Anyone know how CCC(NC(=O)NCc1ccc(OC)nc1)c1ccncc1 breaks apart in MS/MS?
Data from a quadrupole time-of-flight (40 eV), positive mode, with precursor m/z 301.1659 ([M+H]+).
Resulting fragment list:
Product m/z, Rel. Int., assignment
79.0424, 14, C5H5N+
80.0502, 12, C5H6N+
106.0533, 22, C6H6N2+
107.0611, 20, C6H7N2+
108.0705, 43, C6H8N2+
122.0610, 35, C7H8NO+
134.0485, 62, C7H6N2O+
135.0927, 33, C8H11N2+
139.0877, 9, C7H11N2O+
163.0878, 100, C9H11N2O+
165.0669, 50, C8H9N2O2+
CCS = 172.1
